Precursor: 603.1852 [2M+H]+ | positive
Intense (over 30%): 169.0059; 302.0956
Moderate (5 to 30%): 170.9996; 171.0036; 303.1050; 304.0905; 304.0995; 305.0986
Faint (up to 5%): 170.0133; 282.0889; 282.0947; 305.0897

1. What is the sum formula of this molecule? C14H17ClFNO3
2. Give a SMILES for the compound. COc1cccc(Cl)c1C(=O)N1CCCC(F)(CO)C1
3. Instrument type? Bruker timsTOF Pro 2
4. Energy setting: stepped 20/40/60 eV
5. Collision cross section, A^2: 227.3
